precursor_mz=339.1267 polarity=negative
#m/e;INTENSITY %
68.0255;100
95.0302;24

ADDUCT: [M-H]-
NEUTRAL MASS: 340.1336
FORMULA: C18H17FN4O2
FRAGMENTS: 95.0302 C6H4F-; 68.0255 C2H2N3-
GROUPS: amide; methoxy; benzene ring; aryl fluoride
SMILES: COc1ccc(F)cc1C(=O)NC(Cn1cncn1)c1ccccc1
INSTRUMENT: Bruker timsTOF Pro 2
COLLISION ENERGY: 40 eV
CCS: 178.4
